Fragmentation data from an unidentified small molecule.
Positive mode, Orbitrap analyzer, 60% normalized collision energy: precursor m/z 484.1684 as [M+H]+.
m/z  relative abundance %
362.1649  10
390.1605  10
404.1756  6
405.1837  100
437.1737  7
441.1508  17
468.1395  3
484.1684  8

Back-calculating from [M+H]+, 484.1684 - 1.0073 yields a neutral mass of 483.1611 Da.
157 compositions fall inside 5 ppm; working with C28H25N3O3S (-1.1 ppm; RDBE 18).
Here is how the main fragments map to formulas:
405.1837 C27H23N3O+, loss of CH3O2S
404.1756 C27H22N3O+, loss of CH4O2S
390.1605 C26H20N3O+, loss of C2H6O2S
362.1649 C25H20N3+, loss of C3H6O3S
This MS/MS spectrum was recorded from COc1ccc2cc(-c3c(-c4ccncc4)nc(-c4ccc(S(C)(=O)=O)cc4C)n3C)ccc2c1, which has the formula C28H25N3O3S.
